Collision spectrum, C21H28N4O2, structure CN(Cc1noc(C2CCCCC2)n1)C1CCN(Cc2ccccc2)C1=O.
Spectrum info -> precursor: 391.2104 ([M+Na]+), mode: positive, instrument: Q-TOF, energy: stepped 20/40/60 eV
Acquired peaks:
mz = 72.0802, 91.0552, 151.0878, 189.1394, 217.1353, 391.2110
INTENSITY = 8, 23, 7, 7, 100, 64
assignment = C4H10N+, C7H7+, C8H11N2O+, C12H17N2+, C13H17N2O+, C21H28N4NaO2+
CCS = 203.3
